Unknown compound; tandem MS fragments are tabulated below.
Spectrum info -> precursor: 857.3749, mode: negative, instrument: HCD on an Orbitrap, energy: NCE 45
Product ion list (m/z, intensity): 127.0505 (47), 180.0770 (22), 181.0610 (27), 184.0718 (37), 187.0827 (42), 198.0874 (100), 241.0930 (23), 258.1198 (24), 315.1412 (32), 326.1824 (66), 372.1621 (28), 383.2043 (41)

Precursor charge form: [M-H]-. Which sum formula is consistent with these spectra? C33H54N12O15. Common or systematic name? Nonathymulin. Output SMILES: CC(NC(=O)C1CCC(=O)N1)C(=O)NC(CCCCN)C(=O)NC(CO)C(=O)NC(CCC(N)=O)C(=O)NCC(=O)NCC(=O)NC(CO)C(=O)NC(CC(N)=O)C(=O)O.
